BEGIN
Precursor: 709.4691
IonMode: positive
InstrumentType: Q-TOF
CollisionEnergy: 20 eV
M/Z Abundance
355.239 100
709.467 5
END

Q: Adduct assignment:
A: [2M+H]+
Q: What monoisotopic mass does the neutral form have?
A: 354.2307
Q: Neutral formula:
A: C22H30N2O2
Q: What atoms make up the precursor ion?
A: C44H61N4O4+
Q: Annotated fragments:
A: 355.239 C22H31N2O2+
Q: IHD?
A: 9
